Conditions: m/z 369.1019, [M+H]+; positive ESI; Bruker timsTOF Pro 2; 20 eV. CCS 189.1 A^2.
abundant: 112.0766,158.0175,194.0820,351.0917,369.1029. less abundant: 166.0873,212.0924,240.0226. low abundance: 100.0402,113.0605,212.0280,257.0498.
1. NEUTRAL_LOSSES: H2O (water) to 351.0917
2. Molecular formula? C17H18ClFN2O4
3. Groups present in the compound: carboxylic acid; amide; lactam; benzene ring; aryl fluoride; aryl chloride
4. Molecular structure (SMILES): O=C(O)CC1CC(NC(=O)C2CC(=O)N(c3ccc(Cl)c(F)c3)C2)C1
5. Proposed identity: 2-{3-[1-(4-chloro-3-fluorophenyl)-5-oxopyrrolidine-3-amido]cyclobutyl}acetic acid
